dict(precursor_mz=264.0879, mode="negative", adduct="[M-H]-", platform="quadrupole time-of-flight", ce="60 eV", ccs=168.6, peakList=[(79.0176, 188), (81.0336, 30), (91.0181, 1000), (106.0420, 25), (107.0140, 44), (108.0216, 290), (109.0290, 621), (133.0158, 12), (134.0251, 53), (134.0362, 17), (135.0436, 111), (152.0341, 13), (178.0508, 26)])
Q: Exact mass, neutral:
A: 265.0950
Q: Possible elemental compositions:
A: C13H15NO5 (+0.6 ppm), C11H17F2NO2S (+1.4 ppm), C11H14F3NO3 (+9.8 ppm); 15 CHNOPSFCl formulas within 10 ppm
Q: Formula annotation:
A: C13H15NO5
Q: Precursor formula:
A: C13H14NO5-
Q: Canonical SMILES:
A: c1(C(=O)NCCCC(=O)O)cccc2c1OCCO2
